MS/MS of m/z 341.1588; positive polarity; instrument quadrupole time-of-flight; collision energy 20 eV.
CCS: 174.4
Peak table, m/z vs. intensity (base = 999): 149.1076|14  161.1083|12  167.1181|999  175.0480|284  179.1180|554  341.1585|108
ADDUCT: [M+H]+
NEUTRAL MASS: 340.1511
CANDIDATE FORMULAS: C16H19F3N4O (+1.3 ppm), C17H24O7 (-2.0 ppm), C15H23F3O5 (+5.2 ppm), C13H28N2O4S2 (+7.3 ppm); 53 CHNOPSFCl formulas within 10 ppm
FORMULA: C16H19F3N4O
FRAGMENTS: 179.1180 C10H15N2O+; 175.0480 C7H6F3N2+; 167.1181 C9H15N2O+
SMILES: CCn1cc(C2OCCC2CNc2ncccc2C(F)(F)F)cn1
